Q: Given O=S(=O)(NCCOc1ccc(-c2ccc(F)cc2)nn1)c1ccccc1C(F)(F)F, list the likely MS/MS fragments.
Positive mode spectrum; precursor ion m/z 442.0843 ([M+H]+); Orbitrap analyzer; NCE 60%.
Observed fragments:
DOMINANT (above 30% of base peak): 145.0259 [C7H4F3+] 191.0615 [C10H8FN2O+] | INTERMEDIATE (5-30%): 184.0064 186.0020 [C7H5FNO2S+] 208.9880 [C7H4F3O2S+] 212.0177 [C9H7FNO2S+] | MINOR (below 5%): 112.0556 130.0400 164.0507
